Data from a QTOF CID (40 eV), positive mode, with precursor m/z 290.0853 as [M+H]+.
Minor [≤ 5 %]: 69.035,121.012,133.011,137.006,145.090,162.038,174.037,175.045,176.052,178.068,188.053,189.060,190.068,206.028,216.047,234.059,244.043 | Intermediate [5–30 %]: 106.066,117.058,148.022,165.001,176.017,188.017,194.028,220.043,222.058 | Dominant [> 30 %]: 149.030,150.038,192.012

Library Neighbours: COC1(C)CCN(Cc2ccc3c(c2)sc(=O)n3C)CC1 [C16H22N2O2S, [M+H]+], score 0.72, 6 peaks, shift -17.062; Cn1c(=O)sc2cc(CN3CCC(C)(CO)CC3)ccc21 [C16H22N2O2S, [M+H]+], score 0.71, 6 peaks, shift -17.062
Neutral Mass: 289.0773
Candidate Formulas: C9H21Cl2N3OS (-0.7 ppm), C15H15NO3S (+2.6 ppm), C13H17F2NS2 (+3.4 ppm), C16H8FN5 (+5.7 ppm), C13H12FN5S (-6.0 ppm); 36 CHNOPSFCl formulas within 10 ppm
Formula: C15H15NO3S
Fragments: 220.043 C11H10NO2S+, 192.012 C9H6NO2S+, 176.017 C9H6NOS+, 150.038 C8H8NS+, 149.030 C8H7NS+
Smiles: CCOC(=O)c1cc2cc(NC(=O)C3CC3)ccc2s1
